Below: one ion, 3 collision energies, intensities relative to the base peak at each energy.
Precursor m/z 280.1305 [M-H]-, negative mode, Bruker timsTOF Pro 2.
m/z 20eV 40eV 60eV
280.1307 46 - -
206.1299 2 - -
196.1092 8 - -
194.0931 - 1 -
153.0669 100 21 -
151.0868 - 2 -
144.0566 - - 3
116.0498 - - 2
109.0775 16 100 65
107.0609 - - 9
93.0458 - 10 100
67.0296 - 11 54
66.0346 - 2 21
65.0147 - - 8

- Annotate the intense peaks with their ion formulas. 109.0775 C6H9N2-; 93.0458 C5H5N2-; 67.0296 C3H3N2-; 66.0346 C4H4N-
- Molecular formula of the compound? C13H19N3O4
- SMILES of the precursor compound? CC(C)n1ccc(C(=O)N2CCOC(CC(=O)O)C2)n1
